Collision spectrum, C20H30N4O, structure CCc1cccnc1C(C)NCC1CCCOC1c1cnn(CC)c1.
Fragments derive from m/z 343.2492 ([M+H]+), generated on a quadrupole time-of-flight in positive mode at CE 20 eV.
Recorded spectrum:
++, 5 to 30%: m/z 134.0968 [C9H12N+] 188.0710 343.2496 [C20H31N4O+]
+++, over 30%: m/z 163.1235 [C10H15N2+]
Ion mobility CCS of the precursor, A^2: 187.1
